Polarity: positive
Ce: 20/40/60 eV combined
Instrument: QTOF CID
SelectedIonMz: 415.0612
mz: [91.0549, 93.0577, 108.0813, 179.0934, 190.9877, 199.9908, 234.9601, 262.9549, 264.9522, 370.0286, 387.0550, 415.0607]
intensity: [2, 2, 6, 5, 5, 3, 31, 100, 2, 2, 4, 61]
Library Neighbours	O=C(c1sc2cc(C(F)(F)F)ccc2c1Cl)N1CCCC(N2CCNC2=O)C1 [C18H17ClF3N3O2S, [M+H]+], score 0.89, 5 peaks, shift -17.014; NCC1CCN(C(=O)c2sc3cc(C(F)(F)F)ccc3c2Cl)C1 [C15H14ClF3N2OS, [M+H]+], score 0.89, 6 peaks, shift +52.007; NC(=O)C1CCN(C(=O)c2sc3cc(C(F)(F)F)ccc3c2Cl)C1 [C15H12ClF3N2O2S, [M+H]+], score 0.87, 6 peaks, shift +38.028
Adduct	[M+H]+
Candidate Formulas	C17H14ClF3N4OS (+2.5 ppm), C15H16FN4O5PS (-5.8 ppm), C14H24Cl2F3O2PS (-5.9 ppm); 292 CHNOPSFCl formulas within 10 ppm
Formula	C17H14ClF3N4OS
Smiles	O=C(c1sc2cc(C(F)(F)F)ccc2c1Cl)N1CCCC(c2c[nH]nn2)C1
